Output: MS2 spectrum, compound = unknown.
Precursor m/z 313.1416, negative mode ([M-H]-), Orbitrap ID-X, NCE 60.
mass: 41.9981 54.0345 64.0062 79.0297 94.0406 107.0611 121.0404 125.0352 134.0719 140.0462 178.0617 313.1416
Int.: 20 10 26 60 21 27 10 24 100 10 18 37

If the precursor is [M-H]-, then M = 313.1416 + 1.0073 = 314.1489 Da.
With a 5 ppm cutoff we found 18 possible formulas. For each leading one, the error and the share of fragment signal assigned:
C15H18N6O2 -0.8 ppm, 100%
C10H19ClN10 +1.9 ppm, 78%
C10H18F4N6O +3.4 ppm, 50%
C14H22N2O6 +3.5 ppm, 54%
C12H19FN6O3 -4.4 ppm, 100%
Tied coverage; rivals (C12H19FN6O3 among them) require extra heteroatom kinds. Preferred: C15H18N6O2, -0.8 ppm, RDBE 10.
Assign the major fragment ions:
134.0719 C7H8N3-, loss of C8H9N3O2
125.0352 C5H5N2O2-, loss of C10H12N4
107.0611 C6H7N2-, loss of C9H10N4O2
79.0297 C4H3N2-, loss of C11H14N4O2
64.0062 C3N2-, loss of C12H17N4O2
Annotation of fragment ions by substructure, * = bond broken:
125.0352 *c1cc(=O)n(C)c(=O)[nH]1
107.0611 *N1CC2CN(*)CC2C1
79.0297 *c1ccncn1
Record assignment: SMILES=c1(=O)cc(N2CC3CN(c4ccncn4)CC3C2)[nH]c(=O)n1C; formula=C15H18N6O2
Configuration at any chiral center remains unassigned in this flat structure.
